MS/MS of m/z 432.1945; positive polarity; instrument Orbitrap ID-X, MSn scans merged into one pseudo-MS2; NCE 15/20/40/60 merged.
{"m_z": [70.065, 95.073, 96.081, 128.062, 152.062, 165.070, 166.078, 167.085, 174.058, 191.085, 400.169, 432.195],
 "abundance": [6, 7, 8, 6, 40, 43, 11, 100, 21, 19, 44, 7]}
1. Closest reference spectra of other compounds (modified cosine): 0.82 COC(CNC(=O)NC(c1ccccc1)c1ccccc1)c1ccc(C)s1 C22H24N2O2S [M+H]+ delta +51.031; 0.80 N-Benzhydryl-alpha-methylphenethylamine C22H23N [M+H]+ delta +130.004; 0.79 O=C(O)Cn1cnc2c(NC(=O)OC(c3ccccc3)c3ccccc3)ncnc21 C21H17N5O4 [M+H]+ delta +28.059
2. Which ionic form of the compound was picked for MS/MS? [M+H]+
3. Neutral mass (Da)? 431.1879
4. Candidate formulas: C22H29N3O4S (-1.5 ppm), C14H28ClF2N7O4 (+3.0 ppm), C18H31ClN5O3P (+4.5 ppm); 67 CHNOPSFCl formulas within 5 ppm
5. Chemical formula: C22H29N3O4S
6. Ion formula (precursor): C22H30N3O4S+
7. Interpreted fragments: 400.169 C21H26N3O3S+, 167.085 C13H11+, 165.070 C13H9+
8. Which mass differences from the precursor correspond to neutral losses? CH4O (methanol) to 400.169
9. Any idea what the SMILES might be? COC1(CNC(=O)NC(c2ccccc2)c2ccccc2)CCN(S(C)(=O)=O)CC1
